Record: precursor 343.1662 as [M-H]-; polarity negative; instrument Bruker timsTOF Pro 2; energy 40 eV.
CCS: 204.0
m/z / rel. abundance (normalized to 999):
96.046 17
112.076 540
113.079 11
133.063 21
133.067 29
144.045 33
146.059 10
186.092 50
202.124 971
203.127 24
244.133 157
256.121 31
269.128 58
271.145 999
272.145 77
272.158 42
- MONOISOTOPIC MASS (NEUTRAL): 344.1736
- Any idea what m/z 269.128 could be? C16H17N2O2-
- List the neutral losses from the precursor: C3H6O2 (C3H6O2 (methyl acetate or propionic acid)) to 269.128
- Which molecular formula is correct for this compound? C19H24N2O4
- Name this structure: 1-{4-[(cyclopentylformamido)methyl]benzamido}cyclobutane-1-carboxylic acid
- SMILES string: O=C(NC1(C(=O)O)CCC1)c1ccc(CNC(=O)C2CCCC2)cc1
